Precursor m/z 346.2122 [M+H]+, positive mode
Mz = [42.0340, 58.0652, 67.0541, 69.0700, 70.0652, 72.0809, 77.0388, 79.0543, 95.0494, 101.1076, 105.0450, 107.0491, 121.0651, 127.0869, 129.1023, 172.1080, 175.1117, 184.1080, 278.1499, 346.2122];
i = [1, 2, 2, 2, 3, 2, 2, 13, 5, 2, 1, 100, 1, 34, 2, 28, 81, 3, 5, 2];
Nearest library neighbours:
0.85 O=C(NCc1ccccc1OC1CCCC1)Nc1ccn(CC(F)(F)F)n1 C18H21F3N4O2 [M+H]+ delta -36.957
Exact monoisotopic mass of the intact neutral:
345.2052
Formulas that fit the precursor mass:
C17H29F2N3S (-0.3 ppm), C19H27N3O3 (-0.9 ppm), C14H28ClN7O (+1.6 ppm), C12H24FN9O2 (+3.5 ppm), C16H28FN3O4 (-4.2 ppm); 15 CHNOPSFCl formulas within 5 ppm
Composition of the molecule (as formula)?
C19H27N3O3
Which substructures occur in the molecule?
lactam; urea; benzene ring; piperazine
Canonical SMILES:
C1(Oc2ccccc2CNC(=O)N2CC(=O)N(C)C(C)C2)CCCC1
MS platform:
Orbitrap ID-X
CE:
stepped or merged NCE 15/20/60
